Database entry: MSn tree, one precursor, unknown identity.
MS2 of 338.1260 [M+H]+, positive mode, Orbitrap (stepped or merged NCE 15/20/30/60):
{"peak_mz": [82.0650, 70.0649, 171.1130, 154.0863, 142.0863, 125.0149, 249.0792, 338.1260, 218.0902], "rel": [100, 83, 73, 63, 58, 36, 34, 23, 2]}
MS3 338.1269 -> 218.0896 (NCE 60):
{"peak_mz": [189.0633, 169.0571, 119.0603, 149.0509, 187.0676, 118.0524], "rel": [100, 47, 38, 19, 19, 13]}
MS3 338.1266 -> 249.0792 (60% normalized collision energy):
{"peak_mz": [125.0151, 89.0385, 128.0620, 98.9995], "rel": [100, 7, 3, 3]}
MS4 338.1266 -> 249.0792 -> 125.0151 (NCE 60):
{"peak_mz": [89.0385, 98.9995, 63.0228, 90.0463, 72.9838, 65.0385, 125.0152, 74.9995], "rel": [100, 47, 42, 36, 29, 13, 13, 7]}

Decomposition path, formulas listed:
C16H21ClN3O3+ -(C3H7NO2)-> C13H14ClN2O+ -(C6H8N2O)-> C7H6Cl+
Formula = C16H20ClN3O3
Name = N-[(2-chlorophenyl)methyl]-2-methyl-3-oxo-1-oxa-4,8-diazaspiro[4.5]decane-8-carboxamide
Smiles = CC1OC2(CCN(C(=O)NCc3ccccc3Cl)CC2)NC1=O
